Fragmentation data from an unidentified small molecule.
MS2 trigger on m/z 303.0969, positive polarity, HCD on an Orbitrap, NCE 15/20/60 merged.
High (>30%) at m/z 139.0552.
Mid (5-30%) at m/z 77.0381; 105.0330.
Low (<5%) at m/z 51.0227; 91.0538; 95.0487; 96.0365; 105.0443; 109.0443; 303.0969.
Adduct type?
[M+H]+
Based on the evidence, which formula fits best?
C16H15FN2OS
What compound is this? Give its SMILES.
COc1ccc(CSc2nc3ccccc3n2C)cc1F
Known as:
2-[(3-fluoro-4-methoxybenzyl)sulfanyl]-1-methyl-1H-benzimidazole
